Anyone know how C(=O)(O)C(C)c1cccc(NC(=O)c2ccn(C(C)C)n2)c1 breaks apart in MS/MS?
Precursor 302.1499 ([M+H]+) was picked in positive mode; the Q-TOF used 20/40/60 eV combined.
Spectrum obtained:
strong (>30%): 95.0241 137.0715
medium (5-30%): 81.0334 120.0808 214.0974 256.1446
weak (<5%): 155.0810 302.1501
CCS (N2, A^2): 251.2
